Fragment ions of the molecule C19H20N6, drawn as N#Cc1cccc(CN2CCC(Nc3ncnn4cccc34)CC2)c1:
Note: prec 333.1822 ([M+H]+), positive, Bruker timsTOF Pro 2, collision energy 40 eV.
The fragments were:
| m/z | rel. int. |
|---|---|
| 89.0388 | 4 |
| 116.0503 | 100 |
| 135.0669 | 4 |
| 145.0767 | 7 |
| 199.1234 | 44 |
| 201.1151 | 4 |
